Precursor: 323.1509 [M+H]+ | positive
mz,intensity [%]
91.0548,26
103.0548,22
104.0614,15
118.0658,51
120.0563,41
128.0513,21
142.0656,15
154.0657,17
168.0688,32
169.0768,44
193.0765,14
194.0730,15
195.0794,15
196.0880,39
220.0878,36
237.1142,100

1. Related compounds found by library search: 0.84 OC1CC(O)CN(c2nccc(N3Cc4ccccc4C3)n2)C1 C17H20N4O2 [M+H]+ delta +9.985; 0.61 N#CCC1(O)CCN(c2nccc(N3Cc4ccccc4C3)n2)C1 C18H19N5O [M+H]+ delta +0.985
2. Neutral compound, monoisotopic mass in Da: 322.1430
3. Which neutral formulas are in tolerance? C18H18N4O2 (+2.0 ppm), C12H20F2N4O4 (-5.1 ppm), C10H23ClN8S (-5.8 ppm); 39 CHNOPSFCl formulas within 10 ppm
4. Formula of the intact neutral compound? C18H18N4O2
5. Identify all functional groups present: carboxylic acid; benzene ring; piperidine; pyrrolidine; pyrimidine
6. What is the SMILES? O=C(O)C1C2CN(c3nccc(N4Cc5ccccc5C4)n3)CC21
7. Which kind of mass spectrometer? Bruker timsTOF Pro 2
8. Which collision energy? 60 eV
9. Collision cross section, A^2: 181.4
